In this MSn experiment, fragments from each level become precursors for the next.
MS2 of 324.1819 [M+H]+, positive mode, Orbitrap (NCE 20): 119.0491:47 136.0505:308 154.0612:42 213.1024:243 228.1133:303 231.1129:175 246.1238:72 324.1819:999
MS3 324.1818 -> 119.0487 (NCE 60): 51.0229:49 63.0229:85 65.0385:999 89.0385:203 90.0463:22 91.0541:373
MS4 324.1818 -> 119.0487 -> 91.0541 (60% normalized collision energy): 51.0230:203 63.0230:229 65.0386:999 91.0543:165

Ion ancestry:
C18H22N5O+ -(C10H15N5)-> C8H7O+ -(CO)-> C7H7+
Question: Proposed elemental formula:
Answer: C18H21N5O
Question: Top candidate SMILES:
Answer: Cc1cc(C)n(Cc2cccc(C(=O)Nc3c(C)n[nH]c3C)c2)n1
